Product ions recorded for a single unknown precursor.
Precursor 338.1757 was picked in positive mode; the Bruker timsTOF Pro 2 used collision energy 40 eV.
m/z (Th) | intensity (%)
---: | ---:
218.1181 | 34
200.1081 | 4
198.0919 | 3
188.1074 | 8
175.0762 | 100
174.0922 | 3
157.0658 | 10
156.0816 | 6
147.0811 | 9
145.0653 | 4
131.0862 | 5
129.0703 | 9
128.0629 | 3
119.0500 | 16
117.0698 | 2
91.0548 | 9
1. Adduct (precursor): [M+H]+
2. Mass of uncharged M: 337.1678
3. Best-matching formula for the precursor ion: C21H24NO3+
4. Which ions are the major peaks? 218.1181 C13H16NO2+; 175.0762 C11H11O2+; 119.0500 C8H7O+
5. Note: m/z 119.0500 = C8H7O+
6. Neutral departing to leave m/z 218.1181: C8H8O
7. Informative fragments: 91.0548 = benzyl/tropylium
8. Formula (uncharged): C21H23NO3
9. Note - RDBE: 11
10. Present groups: amide, benzene ring, morpholine
11. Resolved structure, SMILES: O=C(c1cccc(C2CCOC2)c1)N1CCOCC1c1ccccc1
12. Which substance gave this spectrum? 4-[3-(oxolan-3-yl)benzoyl]-3-phenylmorpholine
